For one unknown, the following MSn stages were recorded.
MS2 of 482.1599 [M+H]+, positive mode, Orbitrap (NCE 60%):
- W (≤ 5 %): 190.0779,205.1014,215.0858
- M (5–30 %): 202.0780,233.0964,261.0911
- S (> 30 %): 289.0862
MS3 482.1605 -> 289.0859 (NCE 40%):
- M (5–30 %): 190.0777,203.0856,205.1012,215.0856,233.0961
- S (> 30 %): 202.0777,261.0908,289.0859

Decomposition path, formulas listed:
C29H24NO6+ -(C10H11NO3)-> C19H13O3+
1. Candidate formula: C29H23NO6
2. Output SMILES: Cc1c(CC(=O)NC(Cc2ccccc2)C(=O)O)c(=O)oc2cc3occ(-c4ccccc4)c3cc12
3. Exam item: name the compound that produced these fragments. EiM07-29223
